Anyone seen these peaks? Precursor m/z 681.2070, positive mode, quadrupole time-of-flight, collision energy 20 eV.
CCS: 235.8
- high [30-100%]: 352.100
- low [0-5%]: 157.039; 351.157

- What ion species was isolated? [2M+Na]+
- Anyone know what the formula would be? C13H14F3N5O2
- Rings/DBs: 8
- Proposed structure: CN(CC(O)C(F)(F)F)C(=O)Cn1nnc(-c2ccccc2)n1
